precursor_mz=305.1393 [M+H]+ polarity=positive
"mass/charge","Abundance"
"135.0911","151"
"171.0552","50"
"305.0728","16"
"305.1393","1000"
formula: C18H16N4O
precursor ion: C18H17N4O+
groups: amide, benzene ring, pyridine, pyrimidine
smiles: Cc1cc(C(=O)Nc2cccc3ncccc23)nc(C2CC2)n1
instrument: Orbitrap ID-X
collision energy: 20% (normalized)
